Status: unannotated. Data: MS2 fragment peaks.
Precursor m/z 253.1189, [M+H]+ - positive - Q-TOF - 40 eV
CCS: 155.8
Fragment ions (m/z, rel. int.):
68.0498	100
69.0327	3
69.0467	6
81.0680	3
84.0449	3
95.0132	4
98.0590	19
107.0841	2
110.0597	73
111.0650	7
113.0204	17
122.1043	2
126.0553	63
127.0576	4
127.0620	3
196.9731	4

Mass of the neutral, [M+H]+ basis: 253.1189 - 1.0073 = 252.1116 Da
Accurate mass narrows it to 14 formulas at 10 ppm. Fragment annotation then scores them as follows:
C9H17FN2O5 -2.1 ppm, 69%
C12H16N2O4 +2.4 ppm, 88%
C13H12N6 -2.9 ppm, 66%
C10H18F2N2OS +3.3 ppm, 69%
C10H13FN6O -7.4 ppm, 74%
best_formula=C12H16N2O4 ppm_error=+2.4 rdbe=6
Going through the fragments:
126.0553 C6H8NO2+, loss of C6H9NO2
110.0597 C6H8NO+, loss of C6H9NO3
98.0590 C5H8NO+, loss of C7H9NO3
95.0132 C5H3O2+, loss of C7H14N2O2
68.0498 C4H6N+, loss of C8H11NO4
Portions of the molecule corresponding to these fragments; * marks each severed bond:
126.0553 *C(=O)C1CC1C(=O)N(*)C
110.0597 *Cc1c(C)noc1C
98.0590 *c1c(C)noc1C
95.0132 *C(=O)C1CC1C(*)=O
ID: n1oc(C)c(CN(C)C(=O)C2CC2C(=O)O)c1C  FORMULA: C12H16N2O4
